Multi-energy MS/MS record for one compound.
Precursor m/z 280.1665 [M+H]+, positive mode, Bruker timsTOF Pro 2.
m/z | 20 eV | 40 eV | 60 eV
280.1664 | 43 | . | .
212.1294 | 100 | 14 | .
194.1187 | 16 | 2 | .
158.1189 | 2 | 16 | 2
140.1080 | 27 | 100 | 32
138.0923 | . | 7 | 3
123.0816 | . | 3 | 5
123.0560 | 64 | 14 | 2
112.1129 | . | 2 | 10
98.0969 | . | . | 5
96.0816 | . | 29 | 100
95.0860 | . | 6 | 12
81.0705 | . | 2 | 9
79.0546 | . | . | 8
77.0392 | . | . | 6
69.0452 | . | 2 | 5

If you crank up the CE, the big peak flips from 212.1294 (C11H18NO3+) to 96.0816 (C6H10N+).
Label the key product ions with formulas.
212.1294 C11H18NO3+, 194.1187 C11H16NO2+, 158.1189 C8H16NO2+, 140.1080 C8H14NO+, 123.0560 C6H7N2O+, 96.0816 C6H10N+, 95.0860 C7H11+
Molecular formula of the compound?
C14H21N3O3
Report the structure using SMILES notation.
O=C(O)CC1CCCN(C(=O)CCn2cccn2)CC1
